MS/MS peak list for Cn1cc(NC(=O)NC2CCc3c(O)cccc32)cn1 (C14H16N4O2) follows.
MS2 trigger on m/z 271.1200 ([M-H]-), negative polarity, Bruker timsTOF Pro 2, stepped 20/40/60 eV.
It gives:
tall, over 30%: [131.0501 [C9H7O-] 148.0768 [C9H10NO-] 271.1201 [C14H15N4O2-]]
medium, 5 to 30%: [103.0555 [C8H7-] 130.0424 146.0605 [C9H8NO-] 174.0561 [C10H8NO2-]]
short, up to 5%: [102.0476 [C8H6-]]
CCS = 162.4
